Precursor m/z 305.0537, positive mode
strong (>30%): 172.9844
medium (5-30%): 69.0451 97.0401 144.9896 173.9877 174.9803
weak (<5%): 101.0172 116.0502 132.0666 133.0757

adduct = [M+H]+
candidate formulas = C8H15F2N2O4PS (+2.0 ppm), C12H11ClF6 (+3.5 ppm), C7H14F2N4O3S2 (-3.7 ppm), C13H12N4OS2 (+3.8 ppm); 75 CHNOPSFCl formulas within 10 ppm
formula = C13H12N4OS2
groups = thioether, benzene ring
smiles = Cc1nnc(SCc2nc(-c3ccccc3C)no2)s1
instrument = Bruker timsTOF Pro 2
collision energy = stepped 20/40/60 eV
ccs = 167.6
